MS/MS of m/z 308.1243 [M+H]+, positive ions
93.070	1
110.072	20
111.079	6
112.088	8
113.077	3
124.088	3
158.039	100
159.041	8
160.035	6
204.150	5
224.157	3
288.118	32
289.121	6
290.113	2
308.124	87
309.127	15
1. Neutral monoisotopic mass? 307.1166
2. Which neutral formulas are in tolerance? C12H19F2N3O2S (+1.4 ppm), C11H21ClF3NO3 (+2.7 ppm), C15H13N7O (-3.7 ppm), C10H13N9O3 (+9.4 ppm); 36 CHNOPSFCl formulas within 10 ppm
3. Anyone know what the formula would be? C12H19F2N3O2S
4. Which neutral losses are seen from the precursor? FH (hydrogen fluoride) to 288.118
5. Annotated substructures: sulfonamide, pyrazole
6. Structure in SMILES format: CN(c1ccn(C)n1)S(=O)(=O)CC1CCCCC1(F)F
7. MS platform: Bruker timsTOF Pro 2
8. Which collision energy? 20 eV
9. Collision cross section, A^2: 163.8
